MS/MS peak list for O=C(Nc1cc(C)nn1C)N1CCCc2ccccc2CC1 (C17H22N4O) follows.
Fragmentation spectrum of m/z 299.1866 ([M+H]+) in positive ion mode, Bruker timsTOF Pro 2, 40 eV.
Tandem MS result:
- mz=91.055 abundance=3 ion=C7H7+
- mz=110.072 abundance=3 ion=C5H8N3+
- mz=117.071 abundance=7 ion=C9H9+
- mz=119.086 abundance=7 ion=C9H11+
- mz=138.067 abundance=100 ion=C6H8N3O+
- mz=145.102 abundance=9 ion=C11H13+
- mz=162.129 abundance=8 ion=C11H16N+
Ion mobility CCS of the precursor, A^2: 169.8
